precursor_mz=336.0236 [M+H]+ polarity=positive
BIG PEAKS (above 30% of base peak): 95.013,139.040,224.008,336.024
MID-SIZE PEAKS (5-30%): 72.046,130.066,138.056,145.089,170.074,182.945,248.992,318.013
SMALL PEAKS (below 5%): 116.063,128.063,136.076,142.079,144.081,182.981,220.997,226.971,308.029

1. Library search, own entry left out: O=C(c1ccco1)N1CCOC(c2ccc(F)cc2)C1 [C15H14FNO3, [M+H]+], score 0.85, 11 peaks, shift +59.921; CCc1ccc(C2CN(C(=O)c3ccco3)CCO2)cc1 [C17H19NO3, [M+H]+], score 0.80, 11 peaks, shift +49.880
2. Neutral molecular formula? C15H14BrNO3
3. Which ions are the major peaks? 224.008 C10H11BrN+; 182.945 C7H4BrO+; 139.040 C7H7O3+; 138.056 C7H8NO2+; 95.013 C5H3O2+
4. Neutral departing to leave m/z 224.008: C5H4O3
5. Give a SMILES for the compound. O=C(c1ccco1)N1CCOC(c2ccccc2Br)C1
6. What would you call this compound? 2-(2-bromophenyl)-4-(furan-2-carbonyl)morpholine
7. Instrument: Bruker timsTOF Pro 2
8. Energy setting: 20 eV
9. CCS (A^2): 163.5
